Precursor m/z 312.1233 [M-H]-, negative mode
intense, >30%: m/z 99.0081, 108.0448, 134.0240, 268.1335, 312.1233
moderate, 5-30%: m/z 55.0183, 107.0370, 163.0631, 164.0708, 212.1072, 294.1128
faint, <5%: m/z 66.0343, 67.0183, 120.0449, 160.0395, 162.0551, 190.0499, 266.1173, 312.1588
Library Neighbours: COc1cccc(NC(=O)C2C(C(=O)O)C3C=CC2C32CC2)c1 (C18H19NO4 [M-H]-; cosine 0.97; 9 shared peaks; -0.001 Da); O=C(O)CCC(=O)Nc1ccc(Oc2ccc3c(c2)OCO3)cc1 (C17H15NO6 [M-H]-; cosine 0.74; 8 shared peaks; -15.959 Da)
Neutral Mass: 313.1314
Candidate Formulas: C13H20ClN5O2 (+0.1 ppm), C10H23N3O6S (-0.6 ppm), C12H20N5O3P (+0.6 ppm), C18H19NO4 (-2.7 ppm), C12H24ClNO6 (+4.3 ppm); 19 CHNOPSFCl formulas within 5 ppm
Formula: C18H19NO4
Precursor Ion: C18H18NO4-
Fragments: 294.1128 C18H16NO3-, 268.1335 C17H18NO2-, 212.1072 C14H14NO-, 164.0708 C9H10NO2-, 134.0240 C7H4NO2-, 108.0448 C6H6NO-, 99.0081 C4H3O3-, 55.0183 C3H3O-
Neutral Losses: H2O (water) to 294.1128; CO2 (carbon dioxide) to 268.1335
Rdbe: 10
Smiles: O=C(O)CCC(=O)Nc1cccc(OCCc2ccccc2)c1
Name: 4-oxo-4-[3-(2-phenylethoxy)anilino]butanoic acid
Instrument: Orbitrap ID-X
Collision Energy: NCE 20/30/60 merged
